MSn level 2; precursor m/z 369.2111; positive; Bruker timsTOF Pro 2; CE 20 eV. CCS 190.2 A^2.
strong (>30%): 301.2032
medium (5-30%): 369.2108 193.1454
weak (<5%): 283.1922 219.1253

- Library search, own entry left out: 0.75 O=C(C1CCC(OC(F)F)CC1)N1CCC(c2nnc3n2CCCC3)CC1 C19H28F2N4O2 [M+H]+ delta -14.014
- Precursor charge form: [M+H]+
- Assigned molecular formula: C18H26F2N4O2
- Assign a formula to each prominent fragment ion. 283.1922 C17H23N4+
- Annotation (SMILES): O=C(C1CCC(OC(F)F)CC1)N1CCC(c2nncn2C2CC2)CC1
- Can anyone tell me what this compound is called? 4-(4-cyclopropyl-4H-1,2,4-triazol-3-yl)-1-[(1r,4r)-4-(difluoromethoxy)cyclohexanecarbonyl]piperidine
